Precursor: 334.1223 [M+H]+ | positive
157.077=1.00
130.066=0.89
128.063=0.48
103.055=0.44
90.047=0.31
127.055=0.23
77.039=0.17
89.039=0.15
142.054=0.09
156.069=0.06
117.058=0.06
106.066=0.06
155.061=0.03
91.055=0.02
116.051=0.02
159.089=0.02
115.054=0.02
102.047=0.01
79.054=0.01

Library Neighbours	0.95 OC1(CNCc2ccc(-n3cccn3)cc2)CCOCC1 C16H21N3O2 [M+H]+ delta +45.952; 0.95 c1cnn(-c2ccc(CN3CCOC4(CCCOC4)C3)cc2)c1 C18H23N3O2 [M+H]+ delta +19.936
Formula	C16H19N3O3S
Fragments	157.077 C10H9N2+, 90.047 C7H6+, 89.039 C7H5+, 77.039 C6H5+
Smiles	CC(C(=O)NC1CC1)S(=O)(=O)Cc1ccc(-n2cccn2)cc1
Name	N-cyclopropyl-2-{[4-(1H-pyrazol-1-yl)phenyl]methanesulfonyl}propanamide
Instrument	Bruker timsTOF Pro 2
Collision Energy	60 eV
Ccs	168.7
